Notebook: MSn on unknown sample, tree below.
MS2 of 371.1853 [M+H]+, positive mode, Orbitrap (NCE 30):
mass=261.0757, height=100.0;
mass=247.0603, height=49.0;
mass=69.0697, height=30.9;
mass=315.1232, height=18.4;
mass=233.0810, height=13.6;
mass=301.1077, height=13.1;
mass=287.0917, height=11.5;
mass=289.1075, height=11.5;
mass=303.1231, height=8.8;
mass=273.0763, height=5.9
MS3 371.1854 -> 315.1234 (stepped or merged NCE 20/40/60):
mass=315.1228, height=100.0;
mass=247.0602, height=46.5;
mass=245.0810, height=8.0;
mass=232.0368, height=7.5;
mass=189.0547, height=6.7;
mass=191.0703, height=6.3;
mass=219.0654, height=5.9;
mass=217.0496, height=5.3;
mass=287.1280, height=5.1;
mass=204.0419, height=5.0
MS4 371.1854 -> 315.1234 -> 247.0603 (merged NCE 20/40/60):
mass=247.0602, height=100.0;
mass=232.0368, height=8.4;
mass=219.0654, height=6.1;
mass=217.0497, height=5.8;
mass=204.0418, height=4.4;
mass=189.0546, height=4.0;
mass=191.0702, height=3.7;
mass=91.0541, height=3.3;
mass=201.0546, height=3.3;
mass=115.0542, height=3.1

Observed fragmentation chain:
C22H27O5+ -(C4H8)-> C18H19O5+ -(C5H8)-> C13H11O5+
formula: C22H26O5
name: Furaquinocin C
smiles: COC1=C(C)C(=O)c2c(cc(O)c3c2OC(C)C3(C)CCC=C(C)C)C1=O
